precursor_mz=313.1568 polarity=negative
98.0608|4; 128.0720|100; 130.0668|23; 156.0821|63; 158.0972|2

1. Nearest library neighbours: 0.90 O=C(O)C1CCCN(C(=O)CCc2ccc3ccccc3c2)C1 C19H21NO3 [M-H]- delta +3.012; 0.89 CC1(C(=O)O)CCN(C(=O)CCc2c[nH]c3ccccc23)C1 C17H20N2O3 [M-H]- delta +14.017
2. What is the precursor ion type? [M-H]-
3. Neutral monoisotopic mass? 314.1630
4. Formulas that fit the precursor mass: C10H24ClFN6O2 (+2.4 ppm), C18H22N2O3 (+3.3 ppm), C18H22F4 (-5.4 ppm); 36 CHNOPSFCl formulas within 10 ppm
5. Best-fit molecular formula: C18H22N2O3
6. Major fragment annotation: 156.0821 C11H10N-; 130.0668 C9H8N-; 128.0720 C6H10NO2-; 98.0608 C5H8NO-
7. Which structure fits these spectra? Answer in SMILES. Cc1cccc2c(CCC(=O)N3CCC(C)(C(=O)O)C3)c[nH]c12
8. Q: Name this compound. 3-methyl-1-[3-(7-methyl-1H-indol-3-yl)propanoyl]pyrrolidine-3-carboxylic acid
9. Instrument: Bruker timsTOF Pro 2
10. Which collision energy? 60 eV
11. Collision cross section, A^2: 169.0
